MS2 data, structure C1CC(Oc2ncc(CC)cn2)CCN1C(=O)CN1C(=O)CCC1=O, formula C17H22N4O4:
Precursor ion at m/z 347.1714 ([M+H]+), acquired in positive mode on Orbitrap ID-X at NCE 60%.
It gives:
Strong (over 30%): 84.044	84.080	112.039	125.071. Medium (5 to 30%): 67.054	130.050	140.034. Weak (up to 5%): 41.038	56.049	80.049	100.039	159.091	161.096.
